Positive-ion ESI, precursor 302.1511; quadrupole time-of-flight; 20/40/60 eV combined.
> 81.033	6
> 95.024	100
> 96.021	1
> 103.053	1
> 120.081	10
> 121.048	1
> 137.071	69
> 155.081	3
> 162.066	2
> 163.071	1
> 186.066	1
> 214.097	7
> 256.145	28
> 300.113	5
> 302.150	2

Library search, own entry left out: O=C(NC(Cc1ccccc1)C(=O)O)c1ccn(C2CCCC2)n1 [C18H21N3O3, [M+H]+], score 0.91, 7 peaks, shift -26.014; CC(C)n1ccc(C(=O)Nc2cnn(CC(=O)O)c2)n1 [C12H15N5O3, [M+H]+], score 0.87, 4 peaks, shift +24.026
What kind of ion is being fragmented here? [M+H]+
Top-ranked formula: C16H19N3O3
What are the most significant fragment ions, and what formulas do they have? 256.145 C15H18N3O+, 214.097 C12H12N3O+, 137.071 C7H9N2O+, 120.081 C8H10N+, 95.024 C4H3N2O+
Canonical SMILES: CC(C(=O)O)c1cccc(NC(=O)c2ccn(C(C)C)n2)c1
Compound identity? 2-{3-[1-(propan-2-yl)-1H-pyrazole-3-amido]phenyl}propanoic acid
